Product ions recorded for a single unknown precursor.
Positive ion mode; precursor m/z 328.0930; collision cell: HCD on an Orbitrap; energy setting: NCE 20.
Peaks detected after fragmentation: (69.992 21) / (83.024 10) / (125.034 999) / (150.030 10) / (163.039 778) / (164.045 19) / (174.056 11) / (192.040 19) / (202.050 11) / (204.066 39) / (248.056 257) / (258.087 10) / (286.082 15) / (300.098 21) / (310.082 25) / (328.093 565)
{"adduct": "[M+H]+", "formula": "C16H13N3O5", "rdbe": "12", "groups": "amide; benzene ring", "smiles": "Cc1cc(NC(=O)c2cc(-c3ccc4c(c3)OCCO4)on2)no1", "name": "5-(2,3-dihydro-1,4-benzodioxin-6-yl)-N-(5-methyl-1,2-oxazol-3-yl)-1,2-oxazole-3-carboxamide"}
